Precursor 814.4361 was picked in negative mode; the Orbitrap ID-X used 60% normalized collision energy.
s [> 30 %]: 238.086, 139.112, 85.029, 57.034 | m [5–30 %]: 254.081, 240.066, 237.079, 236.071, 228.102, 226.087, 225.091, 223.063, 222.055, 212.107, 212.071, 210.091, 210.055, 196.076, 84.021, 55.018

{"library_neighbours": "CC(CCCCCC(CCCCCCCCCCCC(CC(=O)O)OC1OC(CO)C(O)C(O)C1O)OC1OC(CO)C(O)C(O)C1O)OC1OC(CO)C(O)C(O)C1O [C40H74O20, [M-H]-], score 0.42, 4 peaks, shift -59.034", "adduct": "[M+HCOO]-", "neutral_mass": "769.4401", "formula": "C43H63NO11", "fragments": "139.112 C9H15O-, 85.029 C4H5O2-, 84.021 C4H4O2-, 57.034 C3H5O-, 55.018 C3H3O-", "class": "Milbemycins", "groups": "lactone; alcohol; methoxy", "smiles": "COC1CC(OC2C(C)=CCC3CC(CC4(CCC(C)C(C5CCCCC5)O4)O3)OC(=O)C3C=C(C)C(=NO)C4OCC(=CC=CC2C)C34O)OC(C)C1O", "name": "selamectin"}
